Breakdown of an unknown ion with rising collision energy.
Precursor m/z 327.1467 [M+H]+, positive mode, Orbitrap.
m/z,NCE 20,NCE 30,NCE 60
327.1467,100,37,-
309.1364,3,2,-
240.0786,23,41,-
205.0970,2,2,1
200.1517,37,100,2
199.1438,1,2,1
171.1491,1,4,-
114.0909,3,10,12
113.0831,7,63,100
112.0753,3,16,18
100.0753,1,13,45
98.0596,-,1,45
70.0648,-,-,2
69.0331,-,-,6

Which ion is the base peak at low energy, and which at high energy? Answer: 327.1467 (C16H24ClN2O3+) and 113.0831 (C6H11NO+), respectively.
{"formula": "C16H23ClN2O3", "smiles": "CC(C)(Oc1ccc(Cl)cc1)C(=O)NCCN1CCOCC1"}
